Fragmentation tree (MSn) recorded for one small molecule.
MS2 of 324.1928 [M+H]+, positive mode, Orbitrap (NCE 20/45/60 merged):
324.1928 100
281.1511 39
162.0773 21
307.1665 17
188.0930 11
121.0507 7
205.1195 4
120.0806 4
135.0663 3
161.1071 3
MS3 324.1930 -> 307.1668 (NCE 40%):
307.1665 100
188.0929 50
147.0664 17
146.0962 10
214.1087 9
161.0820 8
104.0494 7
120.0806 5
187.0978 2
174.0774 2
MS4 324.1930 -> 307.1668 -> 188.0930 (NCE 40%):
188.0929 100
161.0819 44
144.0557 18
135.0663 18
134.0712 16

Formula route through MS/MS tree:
C17H22N7+ -(H3N)-> C17H19N6+ -(C8H9N)-> C9H10N5+
Determine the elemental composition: C17H21N7. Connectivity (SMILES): C1CN(c2ccccc2)CCN1c1ncnc2c1cnn2CCN.
